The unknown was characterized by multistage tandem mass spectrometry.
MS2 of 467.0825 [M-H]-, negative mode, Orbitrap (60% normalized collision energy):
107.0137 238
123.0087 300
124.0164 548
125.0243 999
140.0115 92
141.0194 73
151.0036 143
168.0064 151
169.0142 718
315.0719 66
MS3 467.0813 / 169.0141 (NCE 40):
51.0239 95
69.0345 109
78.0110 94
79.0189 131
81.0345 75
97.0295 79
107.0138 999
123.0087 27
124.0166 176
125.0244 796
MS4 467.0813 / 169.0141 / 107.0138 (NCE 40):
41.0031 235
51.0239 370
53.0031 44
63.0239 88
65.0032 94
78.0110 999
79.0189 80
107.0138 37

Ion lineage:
C20H19O13-, minus C13H14O8 gives C7H5O5-, minus CH2O3 gives C6H3O2-
formula: C20H20O13
np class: Shikimates and Phenylpropanoids / Phenolic acids (C6-C1) / Gallotannins
smiles: O=C(OCC1OCC(OC(=O)c2cc(O)c(O)c(O)c2)C(O)C1O)c1cc(O)c(O)c(O)c1
name: Ginnalin a
reported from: Acer rubrum, Acer tataricum, Acer pycnanthum
